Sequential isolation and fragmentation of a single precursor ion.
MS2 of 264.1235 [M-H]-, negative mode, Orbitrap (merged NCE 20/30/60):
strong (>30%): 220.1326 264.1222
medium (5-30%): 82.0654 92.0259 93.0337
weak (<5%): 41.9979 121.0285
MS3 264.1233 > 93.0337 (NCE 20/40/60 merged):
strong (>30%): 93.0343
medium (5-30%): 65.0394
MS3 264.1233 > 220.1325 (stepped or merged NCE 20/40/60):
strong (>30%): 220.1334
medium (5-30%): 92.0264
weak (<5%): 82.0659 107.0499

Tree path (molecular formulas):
C14H18NO4- -(C8H13NO3)-> C6H5O-
FORMULA: C14H19NO4
SMILES: COc1cccc(C(=O)NC(CC(C)C)C(=O)O)c1
NAME: N-(3-methoxybenzoyl)leucine
